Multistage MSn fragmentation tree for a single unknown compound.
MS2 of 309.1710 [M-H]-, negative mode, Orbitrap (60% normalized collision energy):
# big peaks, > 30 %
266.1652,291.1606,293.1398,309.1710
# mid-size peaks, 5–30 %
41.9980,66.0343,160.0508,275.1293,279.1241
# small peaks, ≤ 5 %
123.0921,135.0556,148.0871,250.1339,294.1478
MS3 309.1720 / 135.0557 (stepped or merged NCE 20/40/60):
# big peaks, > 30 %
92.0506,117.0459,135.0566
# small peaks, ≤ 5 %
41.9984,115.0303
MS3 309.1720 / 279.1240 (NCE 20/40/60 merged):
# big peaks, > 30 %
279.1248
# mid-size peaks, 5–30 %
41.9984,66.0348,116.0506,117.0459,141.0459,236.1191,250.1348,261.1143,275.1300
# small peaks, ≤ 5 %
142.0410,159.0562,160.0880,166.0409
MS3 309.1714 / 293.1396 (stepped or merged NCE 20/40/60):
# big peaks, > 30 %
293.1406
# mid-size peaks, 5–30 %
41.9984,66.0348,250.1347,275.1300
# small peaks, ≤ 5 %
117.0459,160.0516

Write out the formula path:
C18H21N4O-, minus C11H14N2 gives C7H7N2O-
C18H21N4O-, minus C2H6 gives C16H15N4O-
C18H21N4O-, minus CH4 gives C17H17N4O-
FORMULA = C18H22N4O
SMILES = CC(C)(C)c1cc(Nc2ccc(C(N)=O)cc2)nc(C2CC2)n1
NAME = 4-[(6-tert-butyl-2-cyclopropylpyrimidin-4-yl)amino]benzamide
